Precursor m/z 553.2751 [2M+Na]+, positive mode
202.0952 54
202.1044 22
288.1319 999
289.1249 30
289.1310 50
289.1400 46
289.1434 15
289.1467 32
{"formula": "C13H19N3O3", "smiles": "COC(=O)CCNC(=O)c1cn2c(n1)CCC(C)C2", "instrument": "Bruker timsTOF Pro 2", "collision_energy": "60 eV", "ccs": "249.7"}
